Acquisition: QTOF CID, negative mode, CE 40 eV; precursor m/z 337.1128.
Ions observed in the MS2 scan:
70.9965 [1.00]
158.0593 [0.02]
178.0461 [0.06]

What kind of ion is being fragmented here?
[M-H]-
Molecular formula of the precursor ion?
C18H17N4OS-
Determine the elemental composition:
C18H18N4OS
Key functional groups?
amide; benzene ring; pyrazole; thiazole
Q: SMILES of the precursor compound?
Cc1nc(-c2cnn(C)c2)sc1C(=O)NC1(c2ccccc2)CC1
